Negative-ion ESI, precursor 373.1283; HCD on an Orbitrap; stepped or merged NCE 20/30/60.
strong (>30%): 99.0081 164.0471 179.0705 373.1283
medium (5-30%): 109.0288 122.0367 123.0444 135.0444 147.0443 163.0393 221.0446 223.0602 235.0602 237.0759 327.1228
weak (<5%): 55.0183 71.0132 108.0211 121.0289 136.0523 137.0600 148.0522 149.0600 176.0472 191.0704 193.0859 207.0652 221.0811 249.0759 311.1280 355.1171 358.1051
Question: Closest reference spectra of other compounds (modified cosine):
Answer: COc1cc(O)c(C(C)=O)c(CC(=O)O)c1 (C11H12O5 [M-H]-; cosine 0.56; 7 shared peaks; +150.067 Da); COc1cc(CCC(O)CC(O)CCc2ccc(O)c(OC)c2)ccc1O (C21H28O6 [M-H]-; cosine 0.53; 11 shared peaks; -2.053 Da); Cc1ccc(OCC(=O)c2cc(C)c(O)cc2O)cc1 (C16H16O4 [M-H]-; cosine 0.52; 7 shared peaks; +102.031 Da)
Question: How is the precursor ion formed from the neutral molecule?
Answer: [M-H]-
Question: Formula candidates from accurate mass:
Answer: C13H25ClF2N4O2S (+0.3 ppm), C12H26N2O9S (-0.9 ppm), C20H22O7 (-2.6 ppm), C24H22O2S (+4.1 ppm); 56 CHNOPSFCl formulas within 5 ppm
Question: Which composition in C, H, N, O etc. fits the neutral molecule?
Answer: C20H22O7
Question: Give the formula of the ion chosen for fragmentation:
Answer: C20H21O7-
Question: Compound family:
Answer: Furanoid lignans / Tetrahydrofuran lignans
Question: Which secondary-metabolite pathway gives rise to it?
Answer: Shikimates and Phenylpropanoids; Lignans
Question: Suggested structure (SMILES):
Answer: COc1cc(CC2COC(=O)C2(O)Cc2ccc(O)c(OC)c2)ccc1O
